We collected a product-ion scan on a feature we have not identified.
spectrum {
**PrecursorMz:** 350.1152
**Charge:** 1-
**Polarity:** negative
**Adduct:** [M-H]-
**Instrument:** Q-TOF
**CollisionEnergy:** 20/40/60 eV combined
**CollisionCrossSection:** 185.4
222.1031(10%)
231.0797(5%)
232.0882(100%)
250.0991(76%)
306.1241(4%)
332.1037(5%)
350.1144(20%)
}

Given [M-H]-, one obtains M = 350.1152 + 1.0073 = 351.1225 Da.
We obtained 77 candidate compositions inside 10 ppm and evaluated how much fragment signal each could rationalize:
C12H17N9O2S -0.3 ppm, 100%
C19H17N3O4 +1.6 ppm, 100%
C17H22NO5P -3.1 ppm, 100%
C11H21N5O6S +3.5 ppm, 100%
C18H22ClNO4 -3.6 ppm, 100%
Coverage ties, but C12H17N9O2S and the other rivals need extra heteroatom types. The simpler C19H17N3O4 is right (+1.6 ppm; RDBE 13).
Fragment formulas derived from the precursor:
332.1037 C19H14N3O3-, loss of water (H2O)
306.1241 C18H16N3O2-, loss of carbon dioxide (CO2)
250.0991 C15H12N3O-, loss of C4H4O3
232.0882 C15H10N3-, loss of C4H6O4
222.1031 C14H12N3-, loss of C5H4O4
Putative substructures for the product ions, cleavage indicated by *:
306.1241 *CCC(=O)Nc1c(C)cccc1-c1nc2ccccc2nc1O
250.0991 *Nc1c(C)cccc1-c1nc2ccccc2nc1O
232.0882 *Nc1c(C)cccc1-c1nc2ccccc2nc1*
Result: 3-{[2-(3-hydroxyquinoxalin-2-yl)-6-methylphenyl]carbamoyl}propanoic acid | C19H17N3O4 | Cc1cccc(-c2nc3ccccc3nc2O)c1NC(=O)CCC(=O)O
